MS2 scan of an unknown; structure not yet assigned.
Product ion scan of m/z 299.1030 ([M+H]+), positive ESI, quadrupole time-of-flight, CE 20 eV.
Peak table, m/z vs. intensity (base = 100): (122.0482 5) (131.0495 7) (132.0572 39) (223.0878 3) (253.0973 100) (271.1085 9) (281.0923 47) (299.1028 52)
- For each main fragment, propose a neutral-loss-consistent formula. 281.0923 C16H13N2O3+; 271.1085 C15H15N2O3+; 253.0973 C15H13N2O2+; 223.0878 C14H11N2O+; 132.0572 C9H8O+; 131.0495 C9H7O+; 122.0482 C6H6N2O+
- Peak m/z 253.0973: C15H13N2O2+
- Which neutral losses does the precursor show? H2O (water) to 281.0923, CO (carbon monoxide) to 271.1085, CH2O2 (formic acid (or H2O + CO)) to 253.0973
- Based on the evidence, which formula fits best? C16H14N2O4
- Annotated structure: O=C(NC1COc2ccccc2C1)c1ccc(C(=O)O)nc1
